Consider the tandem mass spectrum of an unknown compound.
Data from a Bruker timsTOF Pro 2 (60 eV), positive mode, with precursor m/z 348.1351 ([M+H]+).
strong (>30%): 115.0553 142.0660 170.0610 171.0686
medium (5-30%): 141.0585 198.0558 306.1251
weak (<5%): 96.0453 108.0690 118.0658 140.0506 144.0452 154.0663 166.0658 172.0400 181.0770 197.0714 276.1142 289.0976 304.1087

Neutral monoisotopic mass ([M+H]+): 348.1351 - 1.0073 = 347.1278 Da
My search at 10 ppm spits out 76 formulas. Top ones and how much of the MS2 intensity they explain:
C13H17N9OS +0.4 ppm, 99%
C20H17N3O3 +2.4 ppm, 100%
C10H15F2N9O3 +3.5 ppm, 99%
C15H18ClN7O +4.9 ppm, 99%
Note: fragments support C20H17N3O3 best. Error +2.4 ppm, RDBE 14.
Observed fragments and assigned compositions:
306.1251 C18H16N3O2+, loss of ketene (C2H2O)
276.1142 C17H14N3O+, loss of C3H4O2
198.0558 C12H8NO2+, loss of C8H10N2O
171.0686 C11H9NO+, loss of C9H9N2O2
170.0610 C11H8NO+, loss of C9H10N2O2
166.0658 C12H8N+, loss of C8H10N2O3
154.0663 C11H8N+, loss of C9H10N2O3
142.0660 C10H8N+, loss of C10H10N2O3
141.0585 C10H7N+, loss of C10H11N2O3
Suggested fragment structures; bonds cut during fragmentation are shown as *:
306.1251 *Nc1cccc(NC(=O)c2cccc(Oc3ccncc3)c2)c1
198.0558 *C(=O)c1cccc(Oc2ccncc2)c1
171.0686 *c1cccc(Oc2ccncc2)c1
170.0610 *c1cccc(Oc2ccncc2)c1
Formula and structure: C20H17N3O3; O=C(C)Nc1cccc(NC(=O)c2cccc(Oc3ccncc3)c2)c1
